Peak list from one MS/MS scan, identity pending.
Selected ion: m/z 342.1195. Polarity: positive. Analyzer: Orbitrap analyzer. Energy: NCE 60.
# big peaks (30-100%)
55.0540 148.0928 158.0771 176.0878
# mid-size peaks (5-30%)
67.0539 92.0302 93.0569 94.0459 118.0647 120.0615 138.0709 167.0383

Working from [M+H]+: M = 342.1195 - 1.0073 = 341.1122 Da.
32 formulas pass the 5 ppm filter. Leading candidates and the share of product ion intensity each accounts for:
C14H17F2N5OS +0.1 ppm, 100%
C12H19F3N3O3P +1.8 ppm, 100%
C11H18F3N5O2S -3.2 ppm, 100%
C11H15F4N5O3 +3.3 ppm, 100%
C16H18ClF2N3O +4.6 ppm, 100%
Coverage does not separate C14H17F2N5OS from C11H15F4N5O3; the formula is C14H17F2N5OS (+0.1 ppm, RDBE 8).
Annotated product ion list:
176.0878 C8H12F2NO+, loss of C6H6N4S
158.0771 C8H10F2N+, loss of C6H8N4OS
148.0928 C7H12F2N+, loss of C7H6N4OS
138.0709 C8H9FN+, loss of C6H9FN4OS
120.0615 C5H8F2N+, loss of C9H10N4OS
94.0459 C3H6F2N+, loss of C11H12N4OS
92.0302 C3H4F2N+, loss of C11H14N4OS
67.0539 C5H7+, loss of C9H11F2N5OS
55.0540 C4H7+, loss of C10H11F2N5OS
Confirmed: O=C(Nc1cn[nH]c1-c1nccs1)C1CCN(CC(F)F)CC1 (C14H17F2N5OS).
